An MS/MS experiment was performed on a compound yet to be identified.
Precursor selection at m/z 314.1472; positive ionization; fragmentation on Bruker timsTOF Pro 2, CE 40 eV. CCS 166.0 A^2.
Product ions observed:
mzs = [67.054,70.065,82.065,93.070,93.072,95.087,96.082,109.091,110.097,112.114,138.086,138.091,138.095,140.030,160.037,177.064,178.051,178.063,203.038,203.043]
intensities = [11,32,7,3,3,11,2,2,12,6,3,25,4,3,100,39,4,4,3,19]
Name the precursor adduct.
[M+H]+
Which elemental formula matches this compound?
C15H18F3N3O
Top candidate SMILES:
O=C(NCc1cccc(C(F)(F)F)n1)NCC1CC1C1CC1
